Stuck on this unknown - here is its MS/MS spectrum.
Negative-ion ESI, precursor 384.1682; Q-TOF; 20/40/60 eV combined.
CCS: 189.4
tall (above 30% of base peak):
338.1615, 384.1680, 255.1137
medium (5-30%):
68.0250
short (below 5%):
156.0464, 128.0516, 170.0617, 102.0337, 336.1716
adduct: [M+HCOO]-
neutral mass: 339.1695
formula: C18H21N5O2
rdbe: 11
groups: amide; alcohol; nitrile; benzene ring; piperidine
smiles: N#Cc1ccc(CCC(=O)N2CCCC(O)(Cn3ccnn3)C2)cc1
